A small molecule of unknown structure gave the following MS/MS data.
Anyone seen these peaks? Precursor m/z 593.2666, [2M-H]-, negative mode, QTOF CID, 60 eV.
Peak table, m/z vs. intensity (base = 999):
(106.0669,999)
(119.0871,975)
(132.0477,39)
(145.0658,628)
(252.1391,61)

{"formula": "C18H19NO3", "smiles": "C(C(=O)Nc1cccc(CC(=O)O)c1)c1cc(C)ccc1C"}
